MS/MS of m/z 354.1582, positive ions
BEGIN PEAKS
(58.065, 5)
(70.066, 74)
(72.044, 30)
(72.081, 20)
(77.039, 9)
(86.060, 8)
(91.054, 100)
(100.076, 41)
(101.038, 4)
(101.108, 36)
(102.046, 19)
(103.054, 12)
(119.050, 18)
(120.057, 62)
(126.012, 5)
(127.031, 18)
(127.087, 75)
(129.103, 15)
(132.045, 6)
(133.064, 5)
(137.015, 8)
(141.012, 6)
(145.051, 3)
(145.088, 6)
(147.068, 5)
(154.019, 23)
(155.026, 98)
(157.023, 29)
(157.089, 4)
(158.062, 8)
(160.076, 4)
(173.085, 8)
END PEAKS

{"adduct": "[M+H]+", "candidate_formulas": "C17H24ClN3O3 (+0.9 ppm), C23H19N3O (-5.3 ppm), C10H20F5N5O3 (+6.5 ppm), C10H18F3N9O2 (-7.5 ppm), C13H28N3O4PS (-8.2 ppm); 52 CHNOPSFCl formulas within 10 ppm", "formula": "C17H24ClN3O3", "fragments": "155.026 C8H8ClO+, 127.087 C6H11N2O+, 100.076 C5H10NO+, 91.054 C7H7+, 70.066 C4H8N+", "smiles": "C1CCN(C)C(=O)CN1C(=O)NCCc1cc(Cl)ccc1OCC", "instrument": "Bruker timsTOF Pro 2", "collision_energy": "60 eV", "ccs": "172.6"}
